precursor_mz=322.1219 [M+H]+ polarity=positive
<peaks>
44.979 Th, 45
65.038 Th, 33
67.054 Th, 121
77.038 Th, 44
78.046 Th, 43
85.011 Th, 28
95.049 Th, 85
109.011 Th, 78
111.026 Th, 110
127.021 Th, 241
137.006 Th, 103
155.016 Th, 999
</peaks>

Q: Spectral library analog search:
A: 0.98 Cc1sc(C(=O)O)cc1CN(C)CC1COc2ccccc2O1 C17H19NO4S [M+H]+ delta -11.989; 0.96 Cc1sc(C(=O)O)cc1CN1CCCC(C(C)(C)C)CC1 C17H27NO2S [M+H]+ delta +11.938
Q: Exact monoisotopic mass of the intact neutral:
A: 321.1147
Q: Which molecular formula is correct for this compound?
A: C15H19N3O3S
Q: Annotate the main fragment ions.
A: 155.016 C7H7O2S+; 137.006 C7H5OS+; 127.021 C6H7OS+; 111.026 C6H7S+; 67.054 C5H7+
Q: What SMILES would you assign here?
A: Cc1noc(C2CCCN(Cc3cc(C(=O)O)sc3C)C2)n1
Q: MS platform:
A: Orbitrap ID-X
Q: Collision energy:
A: NCE 60
